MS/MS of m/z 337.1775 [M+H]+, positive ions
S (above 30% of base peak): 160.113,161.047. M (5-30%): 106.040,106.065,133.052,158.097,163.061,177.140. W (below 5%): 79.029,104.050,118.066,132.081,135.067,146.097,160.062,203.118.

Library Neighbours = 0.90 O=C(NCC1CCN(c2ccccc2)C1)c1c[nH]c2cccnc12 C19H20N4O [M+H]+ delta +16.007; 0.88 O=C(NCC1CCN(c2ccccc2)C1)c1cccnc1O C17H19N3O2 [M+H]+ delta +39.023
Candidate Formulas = C18H20N6O (+1.1 ppm), C16H25N4O2P (-3.8 ppm), C17H24N2O5 (+5.1 ppm), C13H26FN4O3P (-7.2 ppm); 41 CHNOPSFCl formulas within 10 ppm
Formula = C18H20N6O
Fragments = 177.140 C11H17N2+; 163.061 C7H7N4O+; 161.047 C7H5N4O+; 160.113 C11H14N+; 133.052 C6H5N4+
Smiles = O=C(Cc1nc2ncccn2n1)NCC1CCN(c2ccccc2)C1
Instrument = Bruker timsTOF Pro 2
Collision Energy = 40 eV
Ccs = 173.3
